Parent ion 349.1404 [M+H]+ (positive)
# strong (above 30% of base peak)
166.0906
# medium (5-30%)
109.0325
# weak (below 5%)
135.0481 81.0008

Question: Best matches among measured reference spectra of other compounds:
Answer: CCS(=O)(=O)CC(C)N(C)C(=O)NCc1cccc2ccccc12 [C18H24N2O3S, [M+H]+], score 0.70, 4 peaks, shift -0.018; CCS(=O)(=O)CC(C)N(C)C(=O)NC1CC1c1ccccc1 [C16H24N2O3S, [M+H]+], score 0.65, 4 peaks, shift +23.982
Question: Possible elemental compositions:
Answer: C15H22F2N2O3S (+3.5 ppm), C20H25ClOS (+4.8 ppm), C11H21FN8S2 (+4.8 ppm), C17H20F4O3 (-5.0 ppm); 82 CHNOPSFCl formulas within 10 ppm
Question: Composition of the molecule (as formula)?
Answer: C15H22F2N2O3S
Question: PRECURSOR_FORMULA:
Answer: C15H23F2N2O3S+
Question: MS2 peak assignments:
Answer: 166.0906 C6H16NO2S+; 109.0325 C3H9O2S+; 81.0008 CH5O2S+
Question: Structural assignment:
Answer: CCS(=O)(=O)CC(C)N(C)C(=O)NCCc1ccc(F)cc1F
Question: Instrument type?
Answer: Bruker timsTOF Pro 2
Question: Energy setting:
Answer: 20/40/60 eV combined
Question: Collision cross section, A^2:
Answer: 174.3
